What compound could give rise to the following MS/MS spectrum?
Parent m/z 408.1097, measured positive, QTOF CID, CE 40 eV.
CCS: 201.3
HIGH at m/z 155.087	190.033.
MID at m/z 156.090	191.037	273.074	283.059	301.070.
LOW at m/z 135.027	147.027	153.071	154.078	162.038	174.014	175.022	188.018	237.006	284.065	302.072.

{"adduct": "[M+H]+", "formula": "C23H21NO2S2", "smiles": "CC(NC(=O)c1sc2ccccc2c1CS(C)=O)c1ccc2ccccc2c1", "name": "3-(methanesulfinylmethyl)-N-[1-(naphthalen-2-yl)ethyl]-1-benzothiophene-2-carboxamide"}
